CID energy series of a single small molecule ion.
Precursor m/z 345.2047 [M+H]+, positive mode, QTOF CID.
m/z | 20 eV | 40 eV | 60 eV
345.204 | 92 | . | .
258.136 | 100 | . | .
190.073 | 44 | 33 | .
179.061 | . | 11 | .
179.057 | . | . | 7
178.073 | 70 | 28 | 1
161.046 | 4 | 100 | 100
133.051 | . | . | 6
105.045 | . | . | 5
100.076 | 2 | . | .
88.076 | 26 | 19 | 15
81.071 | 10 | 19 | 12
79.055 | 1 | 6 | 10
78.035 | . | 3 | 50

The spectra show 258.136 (C13H16N5O+) as the strongest signal at low energy, with 161.046 (C7H5N4O+) taking its place at high energy.
Q: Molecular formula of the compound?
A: C17H24N6O2
Q: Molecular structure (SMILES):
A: Cn1nnc2c(C(=O)N3CCC(C)(N4CCOCC4)CC3)ccnc21
